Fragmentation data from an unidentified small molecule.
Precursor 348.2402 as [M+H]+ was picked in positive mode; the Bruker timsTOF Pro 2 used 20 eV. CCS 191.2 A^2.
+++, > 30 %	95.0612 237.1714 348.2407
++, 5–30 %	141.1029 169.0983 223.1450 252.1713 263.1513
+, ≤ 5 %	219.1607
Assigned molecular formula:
C18H29N5O2
Annotated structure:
CN(Cc1cnn(C)c1)C(=O)C1CCCN(C(=O)NC2CCCC2)C1
Common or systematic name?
N1-cyclopentyl-N3-methyl-N3-[(1-methyl-1H-pyrazol-4-yl)methyl]piperidine-1,3-dicarboxamide
